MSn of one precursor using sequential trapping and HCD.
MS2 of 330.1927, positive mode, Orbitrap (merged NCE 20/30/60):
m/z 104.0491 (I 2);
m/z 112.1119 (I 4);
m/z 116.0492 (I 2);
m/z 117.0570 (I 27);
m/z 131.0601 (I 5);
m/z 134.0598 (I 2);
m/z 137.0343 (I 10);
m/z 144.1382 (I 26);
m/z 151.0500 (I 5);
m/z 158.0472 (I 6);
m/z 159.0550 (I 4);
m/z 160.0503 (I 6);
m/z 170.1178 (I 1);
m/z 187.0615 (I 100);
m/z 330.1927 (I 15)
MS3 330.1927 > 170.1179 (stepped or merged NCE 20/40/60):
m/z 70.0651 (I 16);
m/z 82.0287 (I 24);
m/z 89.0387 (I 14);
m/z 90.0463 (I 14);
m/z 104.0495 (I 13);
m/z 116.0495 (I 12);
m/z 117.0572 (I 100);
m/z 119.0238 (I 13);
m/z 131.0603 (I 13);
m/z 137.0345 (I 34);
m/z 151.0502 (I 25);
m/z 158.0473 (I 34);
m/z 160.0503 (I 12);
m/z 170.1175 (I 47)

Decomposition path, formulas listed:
C17H24N5O2+ -(C8H8N4)-> C9H16NO2+
Adduct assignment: [M+H]+. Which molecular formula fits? C17H23N5O2. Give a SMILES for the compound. COCC1(C)CCN(C(=O)Nc2ccc(-n3cccn3)nc2)CC1.
